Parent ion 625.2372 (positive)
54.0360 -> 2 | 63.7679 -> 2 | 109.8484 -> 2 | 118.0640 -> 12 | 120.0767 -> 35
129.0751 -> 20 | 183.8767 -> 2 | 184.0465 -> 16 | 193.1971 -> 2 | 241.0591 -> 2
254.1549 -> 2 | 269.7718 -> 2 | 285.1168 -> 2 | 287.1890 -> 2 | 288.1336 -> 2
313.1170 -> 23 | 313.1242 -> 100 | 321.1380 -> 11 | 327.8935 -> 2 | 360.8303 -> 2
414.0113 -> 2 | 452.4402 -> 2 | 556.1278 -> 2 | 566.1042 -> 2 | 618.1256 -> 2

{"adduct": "[2M+H]+", "formula": "C14H20N2O4S", "fragments": "118.0640 C8H8N+", "smiles": "CNS(=O)(=O)c1ccc(CN2CCCC2(C)C(=O)O)cc1", "instrument": "Bruker timsTOF Pro 2", "collision_energy": "60 eV", "ccs": "222.3"}
